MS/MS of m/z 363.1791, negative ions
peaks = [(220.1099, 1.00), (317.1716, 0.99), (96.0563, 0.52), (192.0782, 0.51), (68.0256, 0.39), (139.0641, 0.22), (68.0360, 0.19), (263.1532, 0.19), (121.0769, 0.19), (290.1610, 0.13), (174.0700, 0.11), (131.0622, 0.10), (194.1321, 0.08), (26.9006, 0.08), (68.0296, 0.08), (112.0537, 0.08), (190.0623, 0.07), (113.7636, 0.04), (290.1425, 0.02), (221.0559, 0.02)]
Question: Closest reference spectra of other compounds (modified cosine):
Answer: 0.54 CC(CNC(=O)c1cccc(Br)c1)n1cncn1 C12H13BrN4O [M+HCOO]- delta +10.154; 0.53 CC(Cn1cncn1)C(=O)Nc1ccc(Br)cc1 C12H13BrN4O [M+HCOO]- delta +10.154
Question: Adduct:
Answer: [M+HCOO]-
Question: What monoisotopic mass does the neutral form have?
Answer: 318.1804
Question: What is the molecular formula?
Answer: C15H22N6O2
Question: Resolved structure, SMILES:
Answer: CCn1cc(C2OCCCC2NC(=O)C(C)n2cncn2)cn1
Question: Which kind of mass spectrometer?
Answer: Bruker timsTOF Pro 2
Question: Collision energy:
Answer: 40 eV
Question: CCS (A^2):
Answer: 184.6
